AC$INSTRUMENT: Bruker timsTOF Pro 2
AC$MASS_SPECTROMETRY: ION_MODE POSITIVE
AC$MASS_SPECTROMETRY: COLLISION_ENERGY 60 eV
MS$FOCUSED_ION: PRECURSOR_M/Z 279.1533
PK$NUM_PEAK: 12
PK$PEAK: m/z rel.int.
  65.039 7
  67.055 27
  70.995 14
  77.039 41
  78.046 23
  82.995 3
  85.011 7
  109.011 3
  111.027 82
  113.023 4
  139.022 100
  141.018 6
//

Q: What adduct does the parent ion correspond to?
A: [M+H]+
Q: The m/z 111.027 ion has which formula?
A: C6H7S+
Q: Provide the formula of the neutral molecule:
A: C15H22N2OS
Q: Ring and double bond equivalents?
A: 6
Q: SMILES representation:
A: Cc1cc(C(=O)NCC2CCN(C3CC3)C2)c(C)s1
